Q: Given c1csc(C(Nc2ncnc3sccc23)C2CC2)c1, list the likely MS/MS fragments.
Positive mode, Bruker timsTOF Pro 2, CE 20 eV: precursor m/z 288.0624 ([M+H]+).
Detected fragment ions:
strong (>30%): 137.0425 [C8H9S+]
medium (5-30%): 139.0385 152.0281 [C6H6N3S+] 288.0631 [C14H14N3S2+]
weak (<5%): 103.0546 135.0270 [C8H7S+] 164.0276 [C7H6N3S+]
Collision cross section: 167.0
